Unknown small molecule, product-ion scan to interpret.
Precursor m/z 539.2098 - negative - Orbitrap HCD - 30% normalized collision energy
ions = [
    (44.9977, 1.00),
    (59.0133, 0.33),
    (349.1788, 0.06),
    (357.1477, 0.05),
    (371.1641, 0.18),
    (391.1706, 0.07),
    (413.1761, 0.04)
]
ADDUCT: [M+HCOO]-
FORMULA: C26H32F2O7
NAME: Diflorasone diacetate
SMILES: CC(=O)OCC(=O)C1(OC(C)=O)C(C)CC2C3CC(F)C4=CC(=O)C=CC4(C)C3(F)C(O)CC21C
